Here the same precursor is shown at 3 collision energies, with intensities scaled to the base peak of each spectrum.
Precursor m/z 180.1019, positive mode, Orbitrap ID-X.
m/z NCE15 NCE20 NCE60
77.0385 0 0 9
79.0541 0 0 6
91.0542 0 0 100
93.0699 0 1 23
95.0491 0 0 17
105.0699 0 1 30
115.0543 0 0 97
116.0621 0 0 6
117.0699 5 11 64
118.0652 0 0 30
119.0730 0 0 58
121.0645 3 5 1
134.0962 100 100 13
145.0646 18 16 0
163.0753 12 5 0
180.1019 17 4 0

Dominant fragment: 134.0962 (C9H12N+) at low energy, 91.0542 (C7H7+) at high energy.
{"adduct": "[M+H]+", "fragments": "163.0753 C10H11O2+, 145.0646 C10H9O+, 134.0962 C9H12N+, 119.0730 C8H9N+, 118.0652 C8H8N+, 117.0699 C9H9+, 115.0543 C9H7+, 105.0699 C8H9+", "formula": "C10H13NO2", "smiles": "Cc1ccccc1CC(N)C(=O)O"}
